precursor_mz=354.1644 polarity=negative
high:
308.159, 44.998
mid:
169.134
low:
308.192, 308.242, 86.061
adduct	[M+HCOO]-
formula	C13H22F3N3O2
fragments	308.159 C13H21F3N3O2-, 169.134 C9H17N2O-
smiles	CC(C)C(=O)N1CCCN(C(=O)NC(C)C(F)(F)F)CC1
instrument	Orbitrap ID-X
collision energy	NCE 15%
